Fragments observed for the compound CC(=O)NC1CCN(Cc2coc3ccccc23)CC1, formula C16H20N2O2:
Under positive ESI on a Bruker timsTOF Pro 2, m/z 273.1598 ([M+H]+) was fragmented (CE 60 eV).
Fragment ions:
77.0393; 85 / 102.0468; 8 / 103.0546; 100 / 131.0495; 97
